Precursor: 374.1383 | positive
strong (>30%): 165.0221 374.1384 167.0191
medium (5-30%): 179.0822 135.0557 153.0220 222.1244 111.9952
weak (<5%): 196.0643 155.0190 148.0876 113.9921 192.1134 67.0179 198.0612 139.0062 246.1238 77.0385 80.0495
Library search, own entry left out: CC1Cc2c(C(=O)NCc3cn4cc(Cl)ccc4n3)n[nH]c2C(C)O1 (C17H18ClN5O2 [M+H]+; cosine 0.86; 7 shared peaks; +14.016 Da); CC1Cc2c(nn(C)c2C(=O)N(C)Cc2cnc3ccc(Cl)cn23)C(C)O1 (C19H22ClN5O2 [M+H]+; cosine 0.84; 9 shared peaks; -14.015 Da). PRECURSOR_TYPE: [M+H]+. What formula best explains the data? C18H20ClN5O2. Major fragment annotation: 179.0822 C9H11N2O2+, 165.0221 C8H6ClN2+, 135.0557 C7H7N2O+. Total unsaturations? 11. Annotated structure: CC1Cc2c(C(=O)N(C)Cc3cnc4ccc(Cl)cn34)n[nH]c2C(C)O1. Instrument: Bruker timsTOF Pro 2. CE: stepped 20/40/60 eV. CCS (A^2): 192.1.
